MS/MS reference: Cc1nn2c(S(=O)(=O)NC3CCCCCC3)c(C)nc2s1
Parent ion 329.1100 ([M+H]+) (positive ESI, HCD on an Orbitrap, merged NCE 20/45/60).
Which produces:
high [above 30% of base peak]: 329.1102 [C13H21N4O2S2+], 233.0161 [C6H9N4O2S2+]. mid [5-30%]: 153.0352 [C6H7N3S+], 128.0273, 111.0007, 83.9898 [C3H2NS+], 69.0443, 42.0336 [C2H4N+]. low [below 5%]: 191.9893, 63.9848 [H2NOS+], 59.9899 [CH2NS+].
